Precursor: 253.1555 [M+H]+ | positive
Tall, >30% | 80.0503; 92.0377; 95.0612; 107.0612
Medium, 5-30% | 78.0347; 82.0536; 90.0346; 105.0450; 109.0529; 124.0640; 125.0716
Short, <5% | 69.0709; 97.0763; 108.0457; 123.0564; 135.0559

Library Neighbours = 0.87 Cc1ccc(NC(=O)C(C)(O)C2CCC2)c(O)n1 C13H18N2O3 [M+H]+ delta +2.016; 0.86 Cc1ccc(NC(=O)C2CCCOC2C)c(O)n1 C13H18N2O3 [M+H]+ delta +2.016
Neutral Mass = 252.1474
Formula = C13H20N2O3
Smiles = C(C)(CC)C(OC)C(=O)Nc1ccc(C)nc1O
Instrument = Bruker timsTOF Pro 2
Collision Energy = 60 eV
Ccs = 160.3
